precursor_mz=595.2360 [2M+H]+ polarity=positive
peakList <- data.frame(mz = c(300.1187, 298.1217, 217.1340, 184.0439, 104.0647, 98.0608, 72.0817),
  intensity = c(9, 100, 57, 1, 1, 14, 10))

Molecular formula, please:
C13H19N3O3S
Label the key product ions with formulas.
298.1217 C13H20N3O3S+, 217.1340 C13H17N2O+, 98.0608 C5H8NO+
Report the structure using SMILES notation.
O=C(NCc1ccc(CS(N)(=O)=O)cc1)N1CCCC1
Instrument:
Bruker timsTOF Pro 2
Which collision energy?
20/40/60 eV combined
Collision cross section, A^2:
223.5
